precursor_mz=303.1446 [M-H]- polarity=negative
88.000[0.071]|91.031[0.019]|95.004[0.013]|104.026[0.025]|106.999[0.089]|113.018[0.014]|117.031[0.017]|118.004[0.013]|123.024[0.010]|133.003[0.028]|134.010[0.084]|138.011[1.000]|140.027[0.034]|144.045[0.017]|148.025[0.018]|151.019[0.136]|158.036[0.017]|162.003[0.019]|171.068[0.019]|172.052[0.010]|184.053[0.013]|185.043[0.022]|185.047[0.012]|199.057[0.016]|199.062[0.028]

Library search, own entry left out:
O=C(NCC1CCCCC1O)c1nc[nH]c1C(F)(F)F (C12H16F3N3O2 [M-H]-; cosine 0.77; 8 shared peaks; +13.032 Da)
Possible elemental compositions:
C13H19F3N4O (+2.6 ppm), C8H22F2N6O2S (+8.5 ppm), C13H25ClN4S (+10.0 ppm); 23 CHNOPSFCl formulas within 10 ppm
Provide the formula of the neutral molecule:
C13H19F3N4O
Product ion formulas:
140.027 C5H3FN3O-; 138.011 C5HFN3O-; 134.010 C4HF3N2-
Suggested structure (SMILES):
CCCN1CCCC1CNC(=O)c1nc[nH]c1C(F)(F)F
Which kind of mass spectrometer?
Bruker timsTOF Pro 2
Energy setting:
60 eV
CCS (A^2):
176.7
